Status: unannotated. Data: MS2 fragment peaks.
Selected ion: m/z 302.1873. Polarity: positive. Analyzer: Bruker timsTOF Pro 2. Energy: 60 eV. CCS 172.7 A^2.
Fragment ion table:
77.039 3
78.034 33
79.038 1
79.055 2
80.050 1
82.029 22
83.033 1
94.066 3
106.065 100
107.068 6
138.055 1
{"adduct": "[M+H]+", "neutral_mass": "301.1790", "precursor_ion": "C17H24N3O2+", "fragments": "106.065 C7H8N+; 82.029 C4H4NO+; 78.034 C5H4N+; 77.039 C6H5+", "formula": "C17H23N3O2", "groups": "amide, pyridine", "smiles": "CCCN(CCc1ccccn1)C(=O)c1c(C)noc1CC"}
